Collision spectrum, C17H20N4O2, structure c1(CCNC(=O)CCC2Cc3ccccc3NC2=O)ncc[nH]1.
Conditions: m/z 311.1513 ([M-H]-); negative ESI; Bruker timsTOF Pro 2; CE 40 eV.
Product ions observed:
(81.046, 0.12) "C4H5N2-" / (110.072, 1.00) "C5H8N3-" / (116.050, 0.04) "C8H6N-" / (144.046, 0.03) "C9H6NO-" / (146.061, 0.06) "C9H8NO-" / (164.083, 0.21) "C8H10N3O-"
Collision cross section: 193.6
